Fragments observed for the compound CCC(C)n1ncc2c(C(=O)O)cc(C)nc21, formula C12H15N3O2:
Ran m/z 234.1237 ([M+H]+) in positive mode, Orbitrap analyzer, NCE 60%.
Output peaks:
Abundant [over 30%]	67.0539	94.0648	122.0596	178.0608
Less abundant [5 to 30%]	42.0337	53.0383	65.0382	79.0538	81.0331	91.0287	93.0570	95.0488	105.0444	106.0647	107.0600	132.0553	134.0709	150.0659	160.0500
Low abundance [up to 5%]	77.0382
